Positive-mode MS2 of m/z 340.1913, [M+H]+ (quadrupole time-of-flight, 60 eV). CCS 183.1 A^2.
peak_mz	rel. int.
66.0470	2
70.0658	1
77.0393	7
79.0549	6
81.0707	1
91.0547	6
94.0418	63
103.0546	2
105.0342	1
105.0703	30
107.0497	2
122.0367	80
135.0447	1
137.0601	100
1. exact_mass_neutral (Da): 339.1834
2. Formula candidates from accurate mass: C14H25N7OS (-0.3 ppm), C13H27ClFN5O2 (+0.9 ppm), C21H25NO3 (+1.7 ppm), C16H25F4NO2 (+5.5 ppm); 31 CHNOPSFCl formulas within 10 ppm
3. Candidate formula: C21H25NO3
4. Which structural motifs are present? amide, phenol, methoxy, benzene ring
5. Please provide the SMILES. COc1cc(CN(C(=O)CC(C)c2ccccc2)C2CC2)ccc1O
6. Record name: N-cyclopropyl-N-[(4-hydroxy-3-methoxyphenyl)methyl]-3-phenylbutanamide
